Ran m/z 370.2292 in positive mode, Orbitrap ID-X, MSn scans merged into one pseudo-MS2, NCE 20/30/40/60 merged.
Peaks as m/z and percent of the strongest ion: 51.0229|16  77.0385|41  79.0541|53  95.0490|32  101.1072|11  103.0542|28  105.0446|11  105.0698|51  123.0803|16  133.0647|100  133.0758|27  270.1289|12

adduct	[M+H]+
formula	C22H28FN3O
fragments	270.1289 C17H17FNO+; 133.0758 C8H9N2+; 133.0647 C9H9O+; 105.0698 C8H9+; 103.0542 C8H7+; 79.0541 C6H7+; 77.0385 C6H5+; 51.0229 C4H3+
diagnostic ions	77.0385 = phenyl
smiles	Cc1ccc(C(=O)NCC(c2ccc(F)cc2)N2CCN(C)CC2)cc1C
